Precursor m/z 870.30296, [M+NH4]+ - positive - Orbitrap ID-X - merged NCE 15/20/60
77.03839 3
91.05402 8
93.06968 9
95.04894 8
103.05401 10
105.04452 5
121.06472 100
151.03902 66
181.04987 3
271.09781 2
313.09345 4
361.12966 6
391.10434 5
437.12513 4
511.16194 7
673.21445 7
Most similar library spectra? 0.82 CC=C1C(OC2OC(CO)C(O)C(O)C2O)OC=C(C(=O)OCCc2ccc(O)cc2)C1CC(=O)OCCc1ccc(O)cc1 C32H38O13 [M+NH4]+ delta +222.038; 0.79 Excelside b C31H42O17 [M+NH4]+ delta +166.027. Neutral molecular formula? C39H48O21. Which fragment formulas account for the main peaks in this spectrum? 673.21445 C33H37O15+, 511.16194 C27H27O10+, 151.03902 C8H7O3+, 121.06472 C8H9O+, 103.05401 C8H7+, 95.04894 C6H7O+, 93.06968 C7H9+, 91.05402 C7H7+. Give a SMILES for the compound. COC(=O)C1=COC(OC2OC(CO)C(O)C(O)C2O)C(=CCOC(=O)c2ccc(OC3OC(CO)C(O)C(O)C3O)c(OC)c2)C1CC(=O)OCCc1ccc(O)cc1.
